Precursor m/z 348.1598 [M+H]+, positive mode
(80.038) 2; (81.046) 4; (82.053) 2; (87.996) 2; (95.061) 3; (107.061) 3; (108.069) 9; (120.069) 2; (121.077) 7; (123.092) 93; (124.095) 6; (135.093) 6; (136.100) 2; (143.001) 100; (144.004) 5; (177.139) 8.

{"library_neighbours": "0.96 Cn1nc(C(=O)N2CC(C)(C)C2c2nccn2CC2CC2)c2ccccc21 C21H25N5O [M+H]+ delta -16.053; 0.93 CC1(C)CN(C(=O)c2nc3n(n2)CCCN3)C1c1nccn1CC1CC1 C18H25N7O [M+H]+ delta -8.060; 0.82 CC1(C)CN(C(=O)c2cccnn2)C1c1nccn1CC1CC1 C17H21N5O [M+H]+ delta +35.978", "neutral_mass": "347.1513", "formula": "C17H22ClN5O", "fragments": "143.001 C5H4ClN2O+; 123.092 C7H11N2+; 108.069 C6H8N2+", "groups": "amide, imidazole, pyrazole, aryl chloride", "smiles": "Cn1cc(Cl)c(C(=O)N2CC(C)(C)C2c2nccn2CC2CC2)n1", "instrument": "Bruker timsTOF Pro 2", "collision_energy": "60 eV", "ccs": "184.8"}
